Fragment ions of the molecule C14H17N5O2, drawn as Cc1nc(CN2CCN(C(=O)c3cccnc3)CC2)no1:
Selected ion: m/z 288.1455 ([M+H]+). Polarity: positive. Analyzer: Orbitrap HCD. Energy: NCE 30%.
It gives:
204.113	100
202.098	2
175.087	12
149.071	34
106.029	39
98.084	5
